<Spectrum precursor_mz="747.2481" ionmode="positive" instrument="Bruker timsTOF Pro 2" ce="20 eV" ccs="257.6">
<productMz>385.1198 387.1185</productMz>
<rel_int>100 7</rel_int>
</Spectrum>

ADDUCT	[2M+Na]+
FORMULA	C18H22N2O4S
